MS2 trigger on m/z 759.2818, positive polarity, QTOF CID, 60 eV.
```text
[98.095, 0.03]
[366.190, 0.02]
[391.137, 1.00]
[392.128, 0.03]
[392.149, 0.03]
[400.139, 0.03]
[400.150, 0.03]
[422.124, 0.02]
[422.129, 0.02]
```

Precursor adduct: [2M+Na]+
Which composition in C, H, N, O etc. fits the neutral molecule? C17H19F3N4O2
Connectivity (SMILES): CCN(C(=O)c1coc(-c2cccnc2)n1)C1CCN(CC(F)(F)F)C1
